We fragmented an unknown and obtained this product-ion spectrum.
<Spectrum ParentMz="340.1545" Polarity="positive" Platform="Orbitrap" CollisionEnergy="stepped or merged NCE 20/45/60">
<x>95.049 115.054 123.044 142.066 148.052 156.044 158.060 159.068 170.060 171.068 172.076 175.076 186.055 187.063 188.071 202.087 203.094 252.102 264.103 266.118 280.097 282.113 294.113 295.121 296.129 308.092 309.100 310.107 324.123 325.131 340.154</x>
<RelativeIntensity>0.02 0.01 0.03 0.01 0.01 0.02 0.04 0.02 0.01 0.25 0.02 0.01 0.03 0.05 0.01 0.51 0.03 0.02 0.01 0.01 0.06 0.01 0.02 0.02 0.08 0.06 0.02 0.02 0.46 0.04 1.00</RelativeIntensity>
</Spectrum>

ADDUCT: [M+H]+
FORMULA: C20H21NO4
NAME: papaverine
SMILES: c1c(Cc2nccc3cc(OC)c(OC)cc23)ccc(OC)c1OC
REPORTED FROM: Papaver somniferum, Papaver triniifolium and others
